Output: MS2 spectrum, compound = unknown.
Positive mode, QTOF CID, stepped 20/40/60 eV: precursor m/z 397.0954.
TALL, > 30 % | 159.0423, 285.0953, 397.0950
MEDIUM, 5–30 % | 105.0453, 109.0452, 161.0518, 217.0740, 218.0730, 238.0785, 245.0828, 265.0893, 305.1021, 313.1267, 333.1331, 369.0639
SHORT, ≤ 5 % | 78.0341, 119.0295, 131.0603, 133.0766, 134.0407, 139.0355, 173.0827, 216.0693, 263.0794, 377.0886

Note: [M+H]+ assumed; M = 397.0954 - 1.0073 = 396.0881 Da.
Entry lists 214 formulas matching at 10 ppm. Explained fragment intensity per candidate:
C12H10F6N8O -0.1 ppm, 83%
C14H16F4N4O3S +0.5 ppm, 86%
C17H18FN2O6P -1.3 ppm, 83%
C10H15F3N10S2 +1.7 ppm, 83%
C17H15F3N4O2S +3.4 ppm, 96%
Top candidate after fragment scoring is C17H15F3N4O2S at +3.4 ppm with RDBE 11.
Main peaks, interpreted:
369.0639 C15H12F3N4O2S+, loss of ethylene (C2H4)
159.0423 C8H6F3+, loss of C9H10N4O2S
109.0452 C7H6F+, loss of C10H10F2N4O2S
78.0341 C5H4N+, loss of C12H12F3N3O2S
Structural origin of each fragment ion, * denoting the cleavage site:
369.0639 *n1c(-c2ccccn2)nnc1S(=O)(=O)Cc1cccc(C(F)(F)F)c1
159.0423 *Cc1cccc(C(F)(F)F)c1
78.0341 *c1ccccn1
Candidate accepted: CCn1c(-c2ccccn2)nnc1S(=O)(=O)Cc1cccc(C(F)(F)F)c1, C17H15F3N4O2S.
